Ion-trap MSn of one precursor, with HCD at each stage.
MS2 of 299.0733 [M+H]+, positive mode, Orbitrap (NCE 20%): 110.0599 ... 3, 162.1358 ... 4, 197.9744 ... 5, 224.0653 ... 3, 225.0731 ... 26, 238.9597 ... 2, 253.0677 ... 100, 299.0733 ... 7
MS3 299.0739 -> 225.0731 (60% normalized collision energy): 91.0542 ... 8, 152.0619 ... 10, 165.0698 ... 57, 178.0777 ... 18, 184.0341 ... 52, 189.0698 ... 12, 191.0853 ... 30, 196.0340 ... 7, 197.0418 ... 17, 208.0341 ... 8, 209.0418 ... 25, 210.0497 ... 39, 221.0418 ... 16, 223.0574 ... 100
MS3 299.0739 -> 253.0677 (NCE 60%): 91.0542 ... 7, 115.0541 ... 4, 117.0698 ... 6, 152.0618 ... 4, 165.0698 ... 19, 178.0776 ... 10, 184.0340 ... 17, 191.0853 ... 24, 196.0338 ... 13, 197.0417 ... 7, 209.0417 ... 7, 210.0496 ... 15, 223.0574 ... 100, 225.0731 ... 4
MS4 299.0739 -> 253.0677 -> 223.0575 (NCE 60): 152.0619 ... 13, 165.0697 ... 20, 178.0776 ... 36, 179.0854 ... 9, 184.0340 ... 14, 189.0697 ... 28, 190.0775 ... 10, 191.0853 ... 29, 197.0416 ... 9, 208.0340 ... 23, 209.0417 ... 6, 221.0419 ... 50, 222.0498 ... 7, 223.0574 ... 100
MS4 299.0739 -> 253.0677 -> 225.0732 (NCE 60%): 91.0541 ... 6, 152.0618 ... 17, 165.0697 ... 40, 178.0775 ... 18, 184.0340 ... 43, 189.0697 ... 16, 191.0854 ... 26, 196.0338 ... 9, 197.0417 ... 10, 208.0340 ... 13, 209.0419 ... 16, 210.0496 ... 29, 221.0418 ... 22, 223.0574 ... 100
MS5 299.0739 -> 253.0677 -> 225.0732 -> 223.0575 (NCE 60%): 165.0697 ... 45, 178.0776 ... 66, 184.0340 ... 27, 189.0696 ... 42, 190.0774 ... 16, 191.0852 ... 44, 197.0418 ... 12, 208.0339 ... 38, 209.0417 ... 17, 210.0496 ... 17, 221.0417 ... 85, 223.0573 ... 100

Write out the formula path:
C17H15O3S+ -(C2H2O3)-> C15H13S+
C17H15O3S+ -(CH2O2)-> C16H13OS+ -(CH2O)-> C15H11S+
C17H15O3S+ -(CH2O2)-> C16H13OS+ -(CO)-> C15H13S+ -(H2)-> C15H11S+
formula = C17H14O3S
smiles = CC(C(=O)O)c1ccc2c(c1)CC(=O)c1ccccc1S2
name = zaltoprofen
